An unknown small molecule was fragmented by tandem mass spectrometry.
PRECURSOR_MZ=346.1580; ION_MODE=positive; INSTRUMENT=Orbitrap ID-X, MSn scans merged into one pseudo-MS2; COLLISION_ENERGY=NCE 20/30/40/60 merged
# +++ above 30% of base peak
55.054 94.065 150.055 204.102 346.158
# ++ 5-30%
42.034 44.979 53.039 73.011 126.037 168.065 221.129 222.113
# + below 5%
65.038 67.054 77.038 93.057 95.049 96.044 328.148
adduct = [M+H]+
formula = C18H23N3O2S
smiles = Cc1nc(CCNC(=O)c2c(C)cc(C)n(CC3CC3)c2=O)cs1
